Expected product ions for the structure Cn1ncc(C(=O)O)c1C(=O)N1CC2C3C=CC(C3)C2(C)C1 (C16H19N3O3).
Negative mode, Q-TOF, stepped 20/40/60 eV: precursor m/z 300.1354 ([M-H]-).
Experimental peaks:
80.0507 27 (C5H6N-)
81.0464 158 (C4H5N2-)
124.0509 20 (C5H6N3O-)
174.0924 34 (C11H12NO-)
190.0984 999 (C10H12N3O-)
256.1454 147 (C15H18N3O-)
300.1358 411 (C16H18N3O3-)
